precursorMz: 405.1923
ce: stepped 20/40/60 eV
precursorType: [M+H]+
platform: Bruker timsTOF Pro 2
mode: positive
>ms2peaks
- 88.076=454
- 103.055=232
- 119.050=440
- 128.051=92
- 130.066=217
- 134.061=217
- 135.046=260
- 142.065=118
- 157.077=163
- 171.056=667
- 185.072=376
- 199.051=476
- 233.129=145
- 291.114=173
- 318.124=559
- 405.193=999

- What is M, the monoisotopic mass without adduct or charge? 404.1848
- Composition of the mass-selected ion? C23H25N4O3+
- Note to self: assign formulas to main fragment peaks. 318.124 C19H16N3O2+, 199.051 C11H7N2O2+, 185.072 C11H9N2O+, 171.056 C10H7N2O+, 88.076 C4H10NO+
- How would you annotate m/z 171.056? C10H7N2O+
- From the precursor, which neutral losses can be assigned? C4H9NO (morpholine) to 318.124
- What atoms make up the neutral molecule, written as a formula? C23H24N4O3
- How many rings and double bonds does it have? 14
- Substructures: methoxy; tertiary amine; nitrile; benzene ring; morpholine
- Structure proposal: COc1ccc(-c2nc(C#N)c(NCC(c3ccccc3)N3CCOCC3)o2)cc1
- State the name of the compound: 2-(4-methoxyphenyl)-5-{[2-(morpholin-4-yl)-2-phenylethyl]amino}-1,3-oxazole-4-carbonitrile
